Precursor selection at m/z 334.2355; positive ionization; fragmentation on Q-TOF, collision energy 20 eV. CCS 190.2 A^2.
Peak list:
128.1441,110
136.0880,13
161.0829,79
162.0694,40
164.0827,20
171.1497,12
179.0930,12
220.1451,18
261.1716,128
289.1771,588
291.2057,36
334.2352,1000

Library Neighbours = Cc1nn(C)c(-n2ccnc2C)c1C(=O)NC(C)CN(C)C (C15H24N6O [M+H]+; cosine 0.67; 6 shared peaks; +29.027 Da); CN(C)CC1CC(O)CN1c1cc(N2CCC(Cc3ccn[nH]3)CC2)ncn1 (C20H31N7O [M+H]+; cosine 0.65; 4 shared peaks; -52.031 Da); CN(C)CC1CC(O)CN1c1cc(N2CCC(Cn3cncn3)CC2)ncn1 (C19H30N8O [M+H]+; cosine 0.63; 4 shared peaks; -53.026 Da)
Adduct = [M+H]+
Candidate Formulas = C16H27N7O (+1.5 ppm), C13H28FN7O2 (-1.9 ppm), C18H36ClNS (+7.6 ppm), C16H32FN3OS (+9.6 ppm); 15 CHNOPSFCl formulas within 10 ppm
Formula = C16H27N7O
Precursor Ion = C16H28N7O+
Smiles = Cc1c(C(=O)NC(CC(C)C)CN(C)C)nnn1-c1ccn(C)n1
